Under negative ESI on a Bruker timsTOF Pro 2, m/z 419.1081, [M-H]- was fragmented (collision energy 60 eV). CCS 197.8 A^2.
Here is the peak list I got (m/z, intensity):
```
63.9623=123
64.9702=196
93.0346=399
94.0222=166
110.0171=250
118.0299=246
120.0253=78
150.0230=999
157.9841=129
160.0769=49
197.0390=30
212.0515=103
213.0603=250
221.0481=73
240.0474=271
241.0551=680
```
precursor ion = C20H20FN2O5S-
formula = C20H21FN2O5S
groups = amide, sulfonamide, benzene ring, morpholine, aryl fluoride
smiles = O=C(NC1CCOc2ccccc21)c1ccc(F)c(S(=O)(=O)N2CCOCC2)c1
